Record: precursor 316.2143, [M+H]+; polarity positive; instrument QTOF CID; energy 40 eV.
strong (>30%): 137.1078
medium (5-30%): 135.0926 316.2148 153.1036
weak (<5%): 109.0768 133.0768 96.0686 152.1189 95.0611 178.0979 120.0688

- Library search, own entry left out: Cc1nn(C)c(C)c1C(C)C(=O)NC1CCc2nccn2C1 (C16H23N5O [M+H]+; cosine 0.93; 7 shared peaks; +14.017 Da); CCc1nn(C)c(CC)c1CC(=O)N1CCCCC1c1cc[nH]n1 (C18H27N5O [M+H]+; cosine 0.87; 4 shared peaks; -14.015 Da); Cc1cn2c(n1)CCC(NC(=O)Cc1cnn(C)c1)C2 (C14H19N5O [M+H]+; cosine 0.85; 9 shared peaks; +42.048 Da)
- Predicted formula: C17H25N5O
- Formula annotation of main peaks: 153.1036 C8H13N2O+; 137.1078 C8H13N2+; 135.0926 C8H11N2+; 109.0768 C6H9N2+
- Candidate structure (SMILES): Cc1cn2c(n1)CCC(NC(=O)C(C)c1c(C)nn(C)c1C)C2
